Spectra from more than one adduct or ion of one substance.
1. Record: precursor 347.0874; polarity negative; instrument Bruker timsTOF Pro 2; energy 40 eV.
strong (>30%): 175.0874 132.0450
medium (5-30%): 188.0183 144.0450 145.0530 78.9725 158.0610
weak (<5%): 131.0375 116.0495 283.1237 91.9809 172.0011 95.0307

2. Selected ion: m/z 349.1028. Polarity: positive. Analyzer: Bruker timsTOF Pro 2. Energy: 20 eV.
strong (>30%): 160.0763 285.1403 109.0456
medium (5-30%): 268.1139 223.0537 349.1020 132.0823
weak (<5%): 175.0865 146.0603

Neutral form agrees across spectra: 348.0947 from 347.0874 as [M-H]-, 348.0955 from 349.1028 as [M+H]+.
Q: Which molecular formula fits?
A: C17H17FN2O3S
Q: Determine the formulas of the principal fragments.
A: from the [M-H]- precursor, 188.0183 C7H7FNO2S-, 175.0874 C10H11N2O-, 145.0530 C9H7NO-, 144.0450 C9H6NO-, 132.0450 C8H6NO-
Q: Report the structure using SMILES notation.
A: c1cccc2c1CC(=O)N2CCNS(=O)(=O)Cc1cccc(F)c1
